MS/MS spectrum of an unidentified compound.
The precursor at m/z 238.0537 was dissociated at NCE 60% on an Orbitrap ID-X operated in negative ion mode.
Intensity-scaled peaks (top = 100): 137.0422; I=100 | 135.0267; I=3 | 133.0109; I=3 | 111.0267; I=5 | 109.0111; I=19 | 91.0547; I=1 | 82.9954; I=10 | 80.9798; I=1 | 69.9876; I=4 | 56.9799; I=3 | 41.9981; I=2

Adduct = [M-H]-
Neutral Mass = 239.0616
Formula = C11H13NO3S
Name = 2-(4,5,6,7-tetrahydro-1-benzothiophen-2-ylformamido)acetic acid
Smiles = O=C(O)CNC(=O)c1cc2c(s1)CCCC2
